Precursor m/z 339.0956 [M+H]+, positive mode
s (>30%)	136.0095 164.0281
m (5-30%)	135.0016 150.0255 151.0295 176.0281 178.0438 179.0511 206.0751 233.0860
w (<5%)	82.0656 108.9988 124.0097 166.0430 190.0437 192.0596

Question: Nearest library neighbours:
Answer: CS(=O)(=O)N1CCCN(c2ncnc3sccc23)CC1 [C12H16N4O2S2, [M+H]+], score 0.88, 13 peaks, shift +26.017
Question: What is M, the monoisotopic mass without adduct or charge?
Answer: 338.0871
Question: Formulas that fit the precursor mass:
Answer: C13H18Cl2F2N4 (+2.0 ppm), C14H18N4O2S2 (+3.6 ppm), C21H19ClS (-3.8 ppm), C24H15Cl (+6.2 ppm), C8H21Cl2FN6OS (+7.3 ppm); 99 CHNOPSFCl formulas within 10 ppm
Question: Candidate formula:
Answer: C14H18N4O2S2
Question: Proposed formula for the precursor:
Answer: C14H19N4O2S2+
Question: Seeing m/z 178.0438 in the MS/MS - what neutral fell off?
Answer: C6H11NO2S
Question: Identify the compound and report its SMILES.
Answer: O=S(=O)(C1CC1)N1CCCN(c2ncnc3sccc23)CC1
Question: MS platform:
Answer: Bruker timsTOF Pro 2
Question: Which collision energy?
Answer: 60 eV
Question: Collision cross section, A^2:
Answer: 169.4
